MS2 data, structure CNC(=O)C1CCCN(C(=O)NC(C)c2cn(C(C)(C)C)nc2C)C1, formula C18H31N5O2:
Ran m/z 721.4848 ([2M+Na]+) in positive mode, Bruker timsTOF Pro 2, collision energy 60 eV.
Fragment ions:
165.1024 7 C9H13N2O+, 208.1072 14, 316.1743 19 C14H23N5NaO2+, 372.2376 100 C18H31N5NaO2+
